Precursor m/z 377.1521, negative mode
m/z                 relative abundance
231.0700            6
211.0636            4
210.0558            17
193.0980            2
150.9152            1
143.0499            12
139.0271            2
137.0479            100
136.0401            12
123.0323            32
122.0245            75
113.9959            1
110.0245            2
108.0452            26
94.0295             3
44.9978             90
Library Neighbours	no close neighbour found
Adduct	[M+HCOO]-
Formula	C18H21FN2O3
Precursor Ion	C19H22FN2O5-
Groups	amide, benzene ring, pyridine, aryl fluoride
Smiles	Cc1cc(=O)c(OCc2ccccc2F)cn1CC(=O)NC(C)C
Instrument	Orbitrap ID-X
Collision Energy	NCE 60
